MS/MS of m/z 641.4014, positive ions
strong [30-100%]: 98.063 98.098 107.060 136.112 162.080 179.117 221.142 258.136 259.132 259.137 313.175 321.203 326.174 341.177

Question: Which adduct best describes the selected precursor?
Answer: [2M+H]+
Question: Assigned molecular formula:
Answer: C15H24N6O2
Question: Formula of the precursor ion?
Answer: C30H49N12O4+
Question: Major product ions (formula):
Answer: 321.203 C15H25N6O2+, 258.136 C13H16N5O+, 136.112 C9H14N+, 107.060 C6H7N2+, 98.098 C6H12N+
Question: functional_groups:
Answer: amide; lactam; tertiary amine
Question: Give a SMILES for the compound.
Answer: CCN1CCCC(N2CC(NC(=O)Cc3cnnn3C)C2)C1=O
Question: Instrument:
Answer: Bruker timsTOF Pro 2
Question: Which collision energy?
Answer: 60 eV
Question: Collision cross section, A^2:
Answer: 238.8
